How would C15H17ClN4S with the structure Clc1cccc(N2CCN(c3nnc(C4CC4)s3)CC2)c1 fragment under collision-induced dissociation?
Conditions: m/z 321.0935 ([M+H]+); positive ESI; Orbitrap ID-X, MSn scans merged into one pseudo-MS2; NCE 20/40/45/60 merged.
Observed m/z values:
71.9901   7 / 74.0057   3 / 75.0228   4 (C6H3+) / 91.0541   4 / 102.0245   3 / 118.0650   6 (C8H8N+) / 119.0728   10 (C8H9N+) / 125.0167   9 (C5H5N2S+) / 138.0104   5 (C7H5ClN+) / 139.0056   3 / 154.0417   11 (C8H9ClN+) / 168.0589   38 (C7H10N3S+) / 180.0574   4 (C10H11ClN+) / 194.0748   3 (C9H12N3S+) / 221.0715   3 / 321.0933   100 (C15H18ClN4S+)
